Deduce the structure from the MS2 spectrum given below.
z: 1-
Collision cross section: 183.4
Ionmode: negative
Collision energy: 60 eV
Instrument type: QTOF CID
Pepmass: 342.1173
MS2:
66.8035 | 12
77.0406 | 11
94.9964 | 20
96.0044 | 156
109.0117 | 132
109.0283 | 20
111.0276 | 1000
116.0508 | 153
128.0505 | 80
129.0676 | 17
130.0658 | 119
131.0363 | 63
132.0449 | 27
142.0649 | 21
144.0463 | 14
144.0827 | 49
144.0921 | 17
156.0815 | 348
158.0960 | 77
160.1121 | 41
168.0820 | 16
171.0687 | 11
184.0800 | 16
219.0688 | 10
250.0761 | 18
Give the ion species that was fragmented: [M-H]-
Neutral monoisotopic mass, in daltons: 343.1242
What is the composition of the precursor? C19H20NO3S-
Give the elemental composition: C19H21NO3S
Rings/DBs: 10
Inferred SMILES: Cc1cc(C(=O)N2CC(CCC(=O)O)Cc3ccccc32)c(C)s1
